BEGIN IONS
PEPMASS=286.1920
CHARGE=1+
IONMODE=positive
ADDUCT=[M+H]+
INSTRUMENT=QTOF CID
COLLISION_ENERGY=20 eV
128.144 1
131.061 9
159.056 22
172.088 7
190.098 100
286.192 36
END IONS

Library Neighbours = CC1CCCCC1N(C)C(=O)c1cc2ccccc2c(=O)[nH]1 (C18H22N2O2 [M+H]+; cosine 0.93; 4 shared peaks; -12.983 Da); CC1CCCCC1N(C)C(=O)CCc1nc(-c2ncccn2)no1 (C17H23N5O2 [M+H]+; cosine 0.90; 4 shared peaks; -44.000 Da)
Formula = C17H23N3O
Fragments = 190.098 C10H12N3O+; 172.088 C10H10N3+; 159.056 C9H7N2O+; 131.061 C8H7N2+
Smiles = CN(C(=O)Cc1n[nH]c2ccccc12)C1CCCCCC1
Name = N-cycloheptyl-2-(1H-indazol-3-yl)-N-methylacetamide
